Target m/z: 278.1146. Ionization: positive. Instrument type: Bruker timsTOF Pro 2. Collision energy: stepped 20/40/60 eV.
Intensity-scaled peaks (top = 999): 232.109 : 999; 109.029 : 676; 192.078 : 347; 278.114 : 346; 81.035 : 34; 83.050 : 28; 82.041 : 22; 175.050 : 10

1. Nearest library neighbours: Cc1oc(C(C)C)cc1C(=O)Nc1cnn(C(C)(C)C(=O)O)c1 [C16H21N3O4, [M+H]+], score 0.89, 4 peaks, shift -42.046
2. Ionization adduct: [M+H]+
3. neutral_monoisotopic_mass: 277.1063
4. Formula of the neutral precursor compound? C13H15N3O4
5. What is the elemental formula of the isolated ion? C13H16N3O4+
6. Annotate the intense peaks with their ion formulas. 232.109 C12H14N3O2+, 192.078 C9H10N3O2+, 109.029 C6H5O2+, 81.035 C5H5O+
7. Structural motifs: carboxylic acid, amide, furan, pyrazole
8. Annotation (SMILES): Cc1cc(C(=O)Nc2cnn(C(C)(C)C(=O)O)c2)co1
